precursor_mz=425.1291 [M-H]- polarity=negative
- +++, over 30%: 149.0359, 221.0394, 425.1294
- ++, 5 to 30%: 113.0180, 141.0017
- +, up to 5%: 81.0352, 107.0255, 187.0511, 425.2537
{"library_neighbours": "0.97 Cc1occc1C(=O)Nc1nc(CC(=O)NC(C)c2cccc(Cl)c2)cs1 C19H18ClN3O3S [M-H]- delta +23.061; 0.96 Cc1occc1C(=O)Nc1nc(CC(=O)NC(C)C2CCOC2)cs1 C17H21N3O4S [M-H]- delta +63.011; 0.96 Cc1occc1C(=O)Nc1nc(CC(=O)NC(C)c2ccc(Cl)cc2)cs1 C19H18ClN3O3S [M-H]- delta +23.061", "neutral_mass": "426.1362", "formula": "C21H22N4O4S", "fragments": "113.0180 C4H5N2S-", "groups": "amide; benzene ring; furan; thiazole", "smiles": "Cc1occc1C(=O)Nc1nc(CC(=O)NCc2ccc(C(=O)N(C)C)cc2)cs1", "instrument": "Bruker timsTOF Pro 2", "collision_energy": "20/40/60 eV combined", "ccs": "196.3"}
